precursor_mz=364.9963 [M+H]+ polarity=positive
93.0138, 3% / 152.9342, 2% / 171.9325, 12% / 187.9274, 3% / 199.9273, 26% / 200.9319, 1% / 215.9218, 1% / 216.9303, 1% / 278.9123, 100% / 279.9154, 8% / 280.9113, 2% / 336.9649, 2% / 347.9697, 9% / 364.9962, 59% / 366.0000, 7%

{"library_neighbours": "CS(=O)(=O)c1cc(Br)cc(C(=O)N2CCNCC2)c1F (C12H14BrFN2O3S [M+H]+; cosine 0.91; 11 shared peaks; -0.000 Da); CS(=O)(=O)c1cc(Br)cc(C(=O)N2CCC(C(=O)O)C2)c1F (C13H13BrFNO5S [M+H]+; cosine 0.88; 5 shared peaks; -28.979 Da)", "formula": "C12H14BrFN2O3S", "smiles": "CS(=O)(=O)c1cc(Br)cc(C(=O)N2CCC(N)C2)c1F", "name": "1-(5-bromo-2-fluoro-3-methanesulfonylbenzoyl)pyrrolidin-3-amine", "instrument": "Bruker timsTOF Pro 2", "collision_energy": "stepped 20/40/60 eV", "ccs": "191.4"}
